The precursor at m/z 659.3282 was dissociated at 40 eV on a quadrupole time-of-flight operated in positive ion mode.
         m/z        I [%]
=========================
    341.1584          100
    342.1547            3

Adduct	[2M+Na]+
Formula	C16H22N4O3
Fragments	341.1584 C16H22N4NaO3+
